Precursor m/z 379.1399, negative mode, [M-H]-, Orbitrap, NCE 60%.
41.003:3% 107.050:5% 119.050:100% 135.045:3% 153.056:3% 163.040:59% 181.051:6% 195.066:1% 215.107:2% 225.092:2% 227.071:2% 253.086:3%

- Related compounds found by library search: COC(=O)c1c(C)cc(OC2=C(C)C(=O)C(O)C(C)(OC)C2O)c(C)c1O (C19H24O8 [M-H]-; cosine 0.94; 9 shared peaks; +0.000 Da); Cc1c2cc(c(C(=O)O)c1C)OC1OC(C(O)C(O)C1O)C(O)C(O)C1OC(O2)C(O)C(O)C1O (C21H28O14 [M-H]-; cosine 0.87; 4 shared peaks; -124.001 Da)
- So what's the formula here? C19H24O8
- Class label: Benzoic acids and derivatives
- What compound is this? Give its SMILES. COC(=O)c1c(C)cc(O)c(C)c1OC1C(=O)C(C)=C(O)C(O)C1(C)OC
- Name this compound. methyl 2-(4,5-dihydroxy-6-methoxy-3,6-dimethyl-2-oxocyclohex-3-en-1-yl)oxy-4-hydroxy-3,6-dimethylbenzoate
